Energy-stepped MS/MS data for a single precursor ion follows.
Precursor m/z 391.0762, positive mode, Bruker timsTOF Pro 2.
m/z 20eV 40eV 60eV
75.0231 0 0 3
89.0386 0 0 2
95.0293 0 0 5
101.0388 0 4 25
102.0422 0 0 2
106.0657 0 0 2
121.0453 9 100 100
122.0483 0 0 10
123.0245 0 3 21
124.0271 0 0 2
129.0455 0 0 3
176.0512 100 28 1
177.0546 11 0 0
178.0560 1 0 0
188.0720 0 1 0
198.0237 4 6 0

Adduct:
[M+H]+
Fragment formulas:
176.0512 C10H7FNO+, 101.0388 C8H5+
Give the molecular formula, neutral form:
C18H15FN2O5S
Translate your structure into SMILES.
Cc1ccc(S(N)(=O)=O)cc1C(=O)OCc1ncc(-c2ccc(F)cc2)o1
